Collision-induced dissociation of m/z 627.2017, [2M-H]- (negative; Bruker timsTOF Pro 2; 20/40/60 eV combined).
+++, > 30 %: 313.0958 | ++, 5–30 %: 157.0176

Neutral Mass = 314.1033
Formula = C14H19ClN2O4
Precursor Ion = C28H37Cl2N4O8-
Rdbe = 6
Name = 3-[(4-chloro-1-methyl-1H-pyrrol-2-yl)formamido]-2-(oxan-4-yl)propanoic acid
Smiles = C1(C(CNC(=O)c2cc(Cl)cn2C)C(=O)O)CCOCC1
